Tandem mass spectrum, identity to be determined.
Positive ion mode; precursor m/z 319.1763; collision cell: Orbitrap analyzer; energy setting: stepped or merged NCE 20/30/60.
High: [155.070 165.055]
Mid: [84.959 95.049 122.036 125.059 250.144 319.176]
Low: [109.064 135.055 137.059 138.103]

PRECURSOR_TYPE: [M+H]+. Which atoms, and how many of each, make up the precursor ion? C16H23N4O3+. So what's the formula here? C16H22N4O3. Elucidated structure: COc1cc(OC)cc(C(=O)NC(Cn2nccn2)C(C)C)c1.
